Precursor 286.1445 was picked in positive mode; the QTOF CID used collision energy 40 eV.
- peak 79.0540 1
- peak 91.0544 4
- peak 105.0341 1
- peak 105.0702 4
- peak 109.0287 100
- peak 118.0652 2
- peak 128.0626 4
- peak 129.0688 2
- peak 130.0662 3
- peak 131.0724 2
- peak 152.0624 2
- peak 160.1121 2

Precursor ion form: [M+H]+. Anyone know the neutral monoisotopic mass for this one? 285.1365. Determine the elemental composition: C17H19NO3. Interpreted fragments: 128.0626 C10H8+; 109.0287 C6H5O2+; 105.0702 C8H9+. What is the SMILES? Cc1ccc(C(=O)N2CC(C)OC(c3ccccc3)C2)o1.
